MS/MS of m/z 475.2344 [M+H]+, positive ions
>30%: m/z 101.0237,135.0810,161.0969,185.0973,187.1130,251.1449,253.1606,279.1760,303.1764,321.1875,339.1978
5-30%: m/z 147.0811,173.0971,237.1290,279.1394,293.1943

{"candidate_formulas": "C18H32FN8O4P (+0.6 ppm), C21H36Cl2N6O2 (-1.2 ppm), C28H26N8 (-1.9 ppm), C26H34O8 (+3.7 ppm), C25H27FN8O (-4.3 ppm); 97 CHNOPSFCl formulas within 5 ppm", "formula": "C26H34O8", "instrument": "Orbitrap ID-X", "collision_energy": "NCE 20%"}
